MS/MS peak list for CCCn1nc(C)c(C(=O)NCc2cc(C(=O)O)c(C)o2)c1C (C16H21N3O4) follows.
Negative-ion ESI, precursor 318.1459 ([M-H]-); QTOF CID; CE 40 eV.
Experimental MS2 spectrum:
+++ (>30%): [110.0617]
++ (5-30%): [81.0219, 94.0311, 108.0445, 109.0536, 136.0408, 137.1065, 172.0862, 187.1102, 218.1298]
+ (<5%): [162.0445, 163.0859, 176.0818, 213.0880, 213.0923, 274.1553]
CCS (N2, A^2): 190.3
